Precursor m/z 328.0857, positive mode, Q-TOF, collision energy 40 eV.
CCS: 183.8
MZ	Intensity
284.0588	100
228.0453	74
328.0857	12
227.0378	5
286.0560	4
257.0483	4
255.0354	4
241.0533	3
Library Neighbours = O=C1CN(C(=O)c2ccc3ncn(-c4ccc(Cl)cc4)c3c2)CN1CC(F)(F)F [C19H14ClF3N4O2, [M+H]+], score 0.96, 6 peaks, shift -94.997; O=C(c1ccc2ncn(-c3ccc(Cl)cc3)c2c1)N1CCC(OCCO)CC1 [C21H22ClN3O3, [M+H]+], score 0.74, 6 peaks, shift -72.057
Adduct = [M+H]+
Neutral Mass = 327.0775
Candidate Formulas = C17H14ClN3O2 (+3.0 ppm), C8H15F5N3O3P (+4.0 ppm), C14H18Cl2F3N (+4.8 ppm), C12H20ClFNO4P (-5.6 ppm); 70 CHNOPSFCl formulas within 10 ppm
Formula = C17H14ClN3O2
Fragments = 284.0588 C15H11ClN3O+; 257.0483 C14H10ClN2O+; 227.0378 C13H8ClN2+
Smiles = C1C(O)CN1C(=O)c1ccc2ncn(-c3ccc(Cl)cc3)c2c1
